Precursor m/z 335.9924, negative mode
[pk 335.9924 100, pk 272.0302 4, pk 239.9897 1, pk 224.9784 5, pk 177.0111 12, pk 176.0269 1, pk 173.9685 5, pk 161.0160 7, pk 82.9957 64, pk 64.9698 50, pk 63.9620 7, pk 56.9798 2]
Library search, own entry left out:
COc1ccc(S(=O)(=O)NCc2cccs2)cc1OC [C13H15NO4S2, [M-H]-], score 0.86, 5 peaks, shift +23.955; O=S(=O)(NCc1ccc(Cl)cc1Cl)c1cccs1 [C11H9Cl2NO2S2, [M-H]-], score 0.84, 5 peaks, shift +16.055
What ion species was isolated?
[M-H]-
Suggest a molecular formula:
C15H12ClNO2S2
Main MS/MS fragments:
161.0160 C10H6Cl-, 82.9957 C4H3S-, 64.9698 HO2S-
Loss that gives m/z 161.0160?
C5H5NO2S2
Q: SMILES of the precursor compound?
O=S(=O)(NCc1cccs1)c1ccc(Cl)c2ccccc12
MS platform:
Orbitrap ID-X, MSn scans merged into one pseudo-MS2
Which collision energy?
merged NCE 20/40/45/60
